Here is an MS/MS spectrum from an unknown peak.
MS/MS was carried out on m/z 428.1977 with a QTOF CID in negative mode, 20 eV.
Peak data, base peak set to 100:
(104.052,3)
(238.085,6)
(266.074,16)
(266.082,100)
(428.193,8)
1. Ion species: [M-H]-
2. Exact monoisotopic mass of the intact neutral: 429.2052
3. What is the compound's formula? C26H27N3O3
4. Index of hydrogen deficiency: 15
5. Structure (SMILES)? O=C(NCc1ccccc1)c1cccc(OCC(=O)N2CCN(c3ccccc3)CC2)c1
